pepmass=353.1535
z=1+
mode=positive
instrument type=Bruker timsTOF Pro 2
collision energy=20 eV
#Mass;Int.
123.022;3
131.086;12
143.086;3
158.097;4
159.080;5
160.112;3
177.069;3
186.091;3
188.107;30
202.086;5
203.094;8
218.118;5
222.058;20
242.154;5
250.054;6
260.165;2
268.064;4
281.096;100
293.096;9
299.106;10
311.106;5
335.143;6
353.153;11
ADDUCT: [M+H]+
FORMULA: C17H24N2O4S
SMILES: Cc1cccc(C2CN(S(=O)(=O)N(C)CC3CC3)CC2C(=O)O)c1
